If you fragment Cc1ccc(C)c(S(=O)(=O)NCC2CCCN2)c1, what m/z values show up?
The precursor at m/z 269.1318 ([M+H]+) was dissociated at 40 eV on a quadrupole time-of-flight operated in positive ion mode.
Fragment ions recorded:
**>30%** 84.082 [C5H10N+]; 105.071 [C8H9+]
**5-30%** 70.066 [C4H8N+]; 77.040 [C6H5+]; 79.056; 82.066 [C5H8N+]; 103.055 [C8H7+]
**<5%** 165.140
CCS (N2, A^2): 164.2
